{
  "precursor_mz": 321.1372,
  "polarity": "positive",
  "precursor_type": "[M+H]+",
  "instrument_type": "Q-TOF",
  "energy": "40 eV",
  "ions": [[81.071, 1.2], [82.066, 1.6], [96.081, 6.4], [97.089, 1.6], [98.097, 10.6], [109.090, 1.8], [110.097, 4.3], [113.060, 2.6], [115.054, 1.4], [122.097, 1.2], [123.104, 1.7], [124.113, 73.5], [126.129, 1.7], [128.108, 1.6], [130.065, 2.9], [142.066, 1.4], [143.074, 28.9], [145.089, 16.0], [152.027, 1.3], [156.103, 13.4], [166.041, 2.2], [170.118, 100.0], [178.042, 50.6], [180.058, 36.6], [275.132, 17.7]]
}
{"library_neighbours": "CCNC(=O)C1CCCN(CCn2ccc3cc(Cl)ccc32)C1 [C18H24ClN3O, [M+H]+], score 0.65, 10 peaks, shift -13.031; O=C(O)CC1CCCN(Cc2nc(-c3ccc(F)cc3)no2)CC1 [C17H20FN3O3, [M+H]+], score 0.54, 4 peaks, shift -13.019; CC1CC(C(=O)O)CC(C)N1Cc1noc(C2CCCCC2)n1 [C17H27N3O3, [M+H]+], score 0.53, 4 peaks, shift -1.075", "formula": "C17H21ClN2O2", "precursor_ion": "C17H22ClN2O2+", "fragments": "178.042 C10H9ClN+; 170.118 C9H16NO2+; 124.113 C8H14N+", "groups": "carboxylic acid; tertiary amine; benzene ring; indole; piperidine; aryl chloride", "smiles": "c1cc2cc(Cl)ccc2n1CCN1CCCC(C)(C(=O)O)C1"}
